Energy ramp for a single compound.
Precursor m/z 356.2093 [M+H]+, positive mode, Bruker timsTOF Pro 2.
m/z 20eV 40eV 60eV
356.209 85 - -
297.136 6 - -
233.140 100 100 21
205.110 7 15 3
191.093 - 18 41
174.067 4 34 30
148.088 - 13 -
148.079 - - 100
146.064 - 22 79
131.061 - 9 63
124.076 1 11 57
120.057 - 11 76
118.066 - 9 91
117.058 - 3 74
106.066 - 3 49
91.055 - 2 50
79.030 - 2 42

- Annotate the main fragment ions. 233.140 C12H17N4O+; 205.110 C10H13N4O+; 191.093 C9H11N4O+; 174.067 C9H8N3O+; 148.088 C8H10N3+; 131.061 C8H7N2+; 124.076 C7H10NO+; 120.057 C6H6N3+
- Formula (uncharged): C19H25N5O2
- Canonical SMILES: CCc1ccc(OC2CCN(c3ccc(C(=O)NC(C)C)nn3)C2)nc1
